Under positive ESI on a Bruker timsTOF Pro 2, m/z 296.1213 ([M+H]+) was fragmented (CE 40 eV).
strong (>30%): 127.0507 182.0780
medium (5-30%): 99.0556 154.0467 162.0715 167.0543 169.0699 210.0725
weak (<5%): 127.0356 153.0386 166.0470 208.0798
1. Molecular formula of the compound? C14H15F2N3O2
2. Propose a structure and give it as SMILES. c1(F)cc2c(cc1F)CCCN2CC(=O)N1CCNC1=O
